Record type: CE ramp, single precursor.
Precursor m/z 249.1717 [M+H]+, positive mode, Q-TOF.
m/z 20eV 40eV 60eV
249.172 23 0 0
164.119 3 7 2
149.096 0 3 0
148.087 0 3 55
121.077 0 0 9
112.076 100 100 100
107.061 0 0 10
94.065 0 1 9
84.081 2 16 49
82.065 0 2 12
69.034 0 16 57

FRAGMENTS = 148.087 C8H10N3+, 112.076 C6H10NO+, 84.081 C5H10N+, 82.065 C5H8N+, 69.034 C4H5O+
FORMULA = C13H20N4O
SMILES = N1(CCN(C)c2nc(C)cnc2C)CCCC1=O
